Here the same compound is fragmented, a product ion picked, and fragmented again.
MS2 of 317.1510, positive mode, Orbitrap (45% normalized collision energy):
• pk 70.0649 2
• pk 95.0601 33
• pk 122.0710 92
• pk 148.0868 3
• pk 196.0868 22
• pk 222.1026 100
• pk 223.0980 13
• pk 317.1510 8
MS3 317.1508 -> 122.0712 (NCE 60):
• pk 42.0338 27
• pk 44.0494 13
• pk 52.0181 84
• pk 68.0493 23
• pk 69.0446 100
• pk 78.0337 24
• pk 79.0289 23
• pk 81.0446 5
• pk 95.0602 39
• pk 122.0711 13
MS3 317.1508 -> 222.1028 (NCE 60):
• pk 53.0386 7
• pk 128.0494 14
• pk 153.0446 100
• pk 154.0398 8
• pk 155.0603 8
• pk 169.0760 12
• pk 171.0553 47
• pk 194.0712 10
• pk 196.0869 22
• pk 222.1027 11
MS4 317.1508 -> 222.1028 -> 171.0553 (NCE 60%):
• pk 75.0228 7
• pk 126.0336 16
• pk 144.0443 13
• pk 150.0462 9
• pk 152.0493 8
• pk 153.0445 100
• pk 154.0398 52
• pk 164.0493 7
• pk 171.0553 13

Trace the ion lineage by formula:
C18H17N6+ -(C12H9N3)-> C6H8N3+
C18H17N6+ -(C4H5N3)-> C14H12N3+
Question: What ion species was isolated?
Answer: [M+H]+
Question: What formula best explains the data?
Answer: C18H16N6
Question: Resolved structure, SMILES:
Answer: N#Cc1cc2ccccc2nc1N1CCN(c2ccncn2)CC1
